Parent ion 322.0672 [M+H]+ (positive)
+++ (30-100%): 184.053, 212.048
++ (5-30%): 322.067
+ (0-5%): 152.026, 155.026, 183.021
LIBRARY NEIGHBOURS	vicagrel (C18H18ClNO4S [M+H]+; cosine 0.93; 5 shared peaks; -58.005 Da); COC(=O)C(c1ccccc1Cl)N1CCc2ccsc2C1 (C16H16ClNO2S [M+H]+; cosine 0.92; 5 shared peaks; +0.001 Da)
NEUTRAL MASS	321.0590
CANDIDATE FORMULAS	C9H16ClN7S2 (+0.7 ppm), C16H16ClNO2S (+2.8 ppm), C9H15F3NO6P (+3.2 ppm), C9H18F2NO5PS (-3.8 ppm); 38 CHNOPSFCl formulas within 5 ppm
FORMULA	C16H16ClNO2S
FRAGMENTS	212.048 C10H11ClNO2+; 184.053 C9H11ClNO+; 183.021 C9H8ClO2+
CLASS	Amino acids, peptides, and analogues
NAME	clopidogrel
SMILES	COC(=O)C(c1ccccc1Cl)N1CCc2sccc2C1
INSTRUMENT	Orbitrap ID-X
COLLISION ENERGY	NCE 20%
